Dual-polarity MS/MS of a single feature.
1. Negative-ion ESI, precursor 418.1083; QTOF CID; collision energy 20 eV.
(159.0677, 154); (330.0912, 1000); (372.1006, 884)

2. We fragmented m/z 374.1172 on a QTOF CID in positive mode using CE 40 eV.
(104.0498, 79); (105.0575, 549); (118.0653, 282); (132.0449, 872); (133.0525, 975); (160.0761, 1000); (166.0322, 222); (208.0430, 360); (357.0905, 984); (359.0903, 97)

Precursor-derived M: 373.1101 from 418.1083 as [M+HCOO]-; 373.1099 from 374.1172 as [M+H]+.
From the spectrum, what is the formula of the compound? C18H19N3O4S
Key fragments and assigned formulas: from the [M+HCOO]- precursor, 372.1006 C18H18N3O4S-; 330.0912 C16H16N3O3S-
Annotated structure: CC(=O)N1CCc2ccc(S(=O)(=O)N(C)c3ccc(C(N)=O)cc3)cc21
